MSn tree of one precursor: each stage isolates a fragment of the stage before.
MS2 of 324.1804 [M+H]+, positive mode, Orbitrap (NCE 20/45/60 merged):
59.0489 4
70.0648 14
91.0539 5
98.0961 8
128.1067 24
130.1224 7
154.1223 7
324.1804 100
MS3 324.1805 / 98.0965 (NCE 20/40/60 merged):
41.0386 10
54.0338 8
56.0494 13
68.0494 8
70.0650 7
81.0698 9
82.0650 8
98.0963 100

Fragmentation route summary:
C17H26NO5+, minus C11H14O5 gives C6H12N+
Q: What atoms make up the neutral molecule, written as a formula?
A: C17H25NO5
Q: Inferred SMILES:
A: COC(=O)c1ccc(OCC(O)CN2CC(C)OC(C)C2)cc1
